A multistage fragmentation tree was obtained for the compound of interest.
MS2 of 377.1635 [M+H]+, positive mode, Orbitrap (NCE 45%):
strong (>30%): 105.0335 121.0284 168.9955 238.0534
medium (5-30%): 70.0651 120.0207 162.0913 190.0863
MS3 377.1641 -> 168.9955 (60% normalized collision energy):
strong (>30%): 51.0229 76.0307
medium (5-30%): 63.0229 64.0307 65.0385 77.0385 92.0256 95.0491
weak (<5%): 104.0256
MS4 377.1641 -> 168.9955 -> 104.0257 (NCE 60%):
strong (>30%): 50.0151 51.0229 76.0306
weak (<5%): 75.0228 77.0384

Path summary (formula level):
C18H25N4O3S+ -(C11H20N4)-> C7H5O3S+ -(HO2S)-> C7H4O+
Molecular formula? C18H24N4O3S
Canonical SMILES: Cn1cc(CCCNC(=O)c2cccc(S(=O)(=O)N3CCCC3)c2)cn1
